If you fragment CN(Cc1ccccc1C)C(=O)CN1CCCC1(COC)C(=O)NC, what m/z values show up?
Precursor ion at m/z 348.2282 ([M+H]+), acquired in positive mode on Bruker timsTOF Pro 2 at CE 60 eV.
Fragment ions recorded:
strong (>30%): 82.066 [C5H8N+] 105.070 [C8H9+] 114.092 [C6H12NO+] 126.092 [C7H12NO+]
medium (5-30%): 96.082 [C6H10N+] 98.060 [C5H8NO+] 110.061 [C6H8NO+] 111.068 [C6H9NO+]
